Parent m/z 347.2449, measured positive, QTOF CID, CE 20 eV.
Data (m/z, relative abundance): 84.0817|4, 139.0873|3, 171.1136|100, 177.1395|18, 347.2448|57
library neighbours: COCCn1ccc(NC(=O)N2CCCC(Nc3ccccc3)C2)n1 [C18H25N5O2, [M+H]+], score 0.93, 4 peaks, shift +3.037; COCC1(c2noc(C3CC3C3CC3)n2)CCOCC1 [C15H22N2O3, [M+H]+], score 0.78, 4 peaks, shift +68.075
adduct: [M+H]+
formula: C19H30N4O2
diagnostic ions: 84.0817 = tetrahydropyridinium (piperidine type)
smiles: COCCN1CCC(NC(=O)N2CCCC(Nc3ccccc3)C2)C1
